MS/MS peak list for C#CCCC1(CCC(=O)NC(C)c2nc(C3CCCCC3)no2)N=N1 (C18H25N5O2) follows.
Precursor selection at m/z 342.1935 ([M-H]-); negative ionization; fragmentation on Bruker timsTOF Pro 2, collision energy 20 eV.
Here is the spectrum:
<pre>
85.040 ... 27
109.041 ... 5 C5H5N2O-
136.076 ... 5 C8H10NO-
147.056 ... 39 C8H7N2O-
151.051 ... 8 C7H7N2O2-
163.087 ... 6 C9H11N2O-
164.082 ... 15 C8H10N3O-
166.059 ... 5
190.086 ... 11
190.098 ... 23 C10H12N3O-
215.096 ... 24
233.104 ... 7 C11H13N4O2-
259.110 ... 8
260.141 ... 8 C14H18N3O2-
314.185 ... 5 C18H24N3O2-
342.195 ... 100 C18H24N5O2-
</pre>
